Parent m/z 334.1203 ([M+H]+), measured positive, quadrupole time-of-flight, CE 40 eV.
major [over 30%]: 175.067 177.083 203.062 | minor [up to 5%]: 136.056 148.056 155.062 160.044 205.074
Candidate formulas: C8H18ClF2N7O3 (+0.8 ppm), C16H16FN3O4 (+1.6 ppm), C19H15F4N (-3.1 ppm); 68 CHNOPSFCl formulas within 10 ppm. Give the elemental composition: C16H16FN3O4. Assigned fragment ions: 203.062 C11H8FN2O+, 177.083 C10H10FN2+, 175.067 C10H8FN2+, 160.044 C9H5FN2+. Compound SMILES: C1CN(C(=O)c2cc(F)cc3nc(C)c(C)nc23)CC(C(=O)O)O1.
